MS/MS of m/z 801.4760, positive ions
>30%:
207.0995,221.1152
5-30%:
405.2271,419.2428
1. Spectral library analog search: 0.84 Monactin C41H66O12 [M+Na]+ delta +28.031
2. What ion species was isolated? [M+Na]+
3. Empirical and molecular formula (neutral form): C43H70O12
4. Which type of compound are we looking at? Phenylpropanoids and polyketides / Macrolides and analogues
5. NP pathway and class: Polyketides > Polyethers > Macrotetrolides
6. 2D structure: CCC1CC2CCC(O2)C(C)C(=O)OC(CC)CC2CCC(O2)C(C)C(=O)OC(CC)CC2CCC(O2)C(C)C(=O)OC(C)CC2CCC(O2)C(C)C(=O)O1
7. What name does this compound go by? Trinactin
8. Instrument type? Orbitrap ID-X
9. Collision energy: NCE 60
